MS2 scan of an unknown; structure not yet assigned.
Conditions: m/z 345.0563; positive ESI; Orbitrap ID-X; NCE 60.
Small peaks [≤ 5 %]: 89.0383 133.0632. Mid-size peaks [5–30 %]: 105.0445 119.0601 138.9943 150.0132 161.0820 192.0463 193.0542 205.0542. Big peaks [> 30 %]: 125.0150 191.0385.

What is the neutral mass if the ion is [M+H]+? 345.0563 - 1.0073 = 344.0490 Da.
Taking C16H13ClN4OS from the 62 candidates at 5 ppm (-2.4 ppm error, RDBE 12).
Peak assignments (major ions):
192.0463 C8H8N4S+, loss of C8H6ClO
191.0385 C8H7N4S+, loss of C8H7ClO
161.0820 C8H9N4+, loss of C8H5ClOS
138.9943 C7H4ClO+, loss of C9H10N4S
125.0150 C7H6Cl+, loss of C9H8N4OS; chlorobenzyl
Substructure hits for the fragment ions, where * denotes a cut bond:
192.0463 *Sc1nnc(-c2cccnc2)n1C
191.0385 *Sc1nnc(-c2cccnc2)n1C
161.0820 *c1nnc(-c2cccnc2)n1C
138.9943 *C(=O)c1ccc(Cl)cc1
The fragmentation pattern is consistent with Cn1c(SCC(=O)c2ccc(Cl)cc2)nnc1-c1cccnc1, formula C16H13ClN4OS.
